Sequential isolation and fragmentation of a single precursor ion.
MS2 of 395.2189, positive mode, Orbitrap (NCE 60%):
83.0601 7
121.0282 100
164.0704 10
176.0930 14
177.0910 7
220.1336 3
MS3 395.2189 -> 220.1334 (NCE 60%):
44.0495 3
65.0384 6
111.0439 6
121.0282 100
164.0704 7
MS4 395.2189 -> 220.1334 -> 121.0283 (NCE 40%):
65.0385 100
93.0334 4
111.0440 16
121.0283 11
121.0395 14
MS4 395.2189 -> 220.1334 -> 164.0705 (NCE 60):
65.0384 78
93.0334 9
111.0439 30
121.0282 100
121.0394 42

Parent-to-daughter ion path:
C21H27N6O2+ -(C8H9N5)-> C13H18NO2+ -(C6H13N)-> C7H5O2+
C21H27N6O2+ -(C8H9N5)-> C13H18NO2+ -(C4H8)-> C9H10NO2+
Adduct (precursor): [M+H]+
Elemental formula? C21H26N6O2
In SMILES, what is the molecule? CCCCOc1ccc(C(=O)NCCNc2cc(-n3ccnc3C)ncn2)cc1
